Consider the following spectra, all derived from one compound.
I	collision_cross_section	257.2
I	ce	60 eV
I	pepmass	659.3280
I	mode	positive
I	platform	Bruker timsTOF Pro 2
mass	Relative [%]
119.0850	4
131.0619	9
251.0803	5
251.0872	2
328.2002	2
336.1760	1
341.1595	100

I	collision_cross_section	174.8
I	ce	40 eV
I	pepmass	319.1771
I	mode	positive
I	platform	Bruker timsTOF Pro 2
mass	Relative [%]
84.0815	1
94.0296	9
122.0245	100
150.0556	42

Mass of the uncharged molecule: 318.1694 from 659.3280 as [2M+Na]+, 318.1698 from 319.1771 as [M+H]+.
Question: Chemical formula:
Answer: C16H22N4O3
Question: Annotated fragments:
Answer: from the [M+H]+ precursor, 150.0556 C8H8NO2+; 122.0245 C6H4NO2+; 94.0296 C5H4NO+
Question: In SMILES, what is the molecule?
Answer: CCOc1ccc(C(=O)N2CCCC(N3CCNC3=O)C2)cn1
